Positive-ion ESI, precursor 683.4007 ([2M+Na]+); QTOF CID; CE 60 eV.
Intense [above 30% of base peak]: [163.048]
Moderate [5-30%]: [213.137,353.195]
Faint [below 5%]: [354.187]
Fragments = 353.195 C18H26N4NaO2+, 213.137 C12H18N2Na+, 163.048 C6H8N2NaO2+
Formula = C18H26N4O2
Smiles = CCC1CN(C)c2ccccc2CN1C(=O)NC1CCN(C)C1=O
